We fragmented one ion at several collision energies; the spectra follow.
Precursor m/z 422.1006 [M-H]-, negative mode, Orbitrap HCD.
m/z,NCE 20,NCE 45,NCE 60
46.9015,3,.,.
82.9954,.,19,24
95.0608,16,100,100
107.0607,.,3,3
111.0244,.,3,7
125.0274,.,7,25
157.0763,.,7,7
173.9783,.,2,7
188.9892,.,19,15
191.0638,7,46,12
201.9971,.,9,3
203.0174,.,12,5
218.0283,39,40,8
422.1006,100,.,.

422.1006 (C19H21FN3O3S2-) is most intense at low collision energy but is overtaken by 95.0608 (C5H7N2-) at high collision energy.
{"fragments": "95.0608 C5H7N2-, 82.9954 C4H3S-", "formula": "C19H22FN3O3S2", "smiles": "CCOc1ccc(S(=O)(=O)NCC(c2ccsc2)n2nc(C)cc2C)cc1F"}
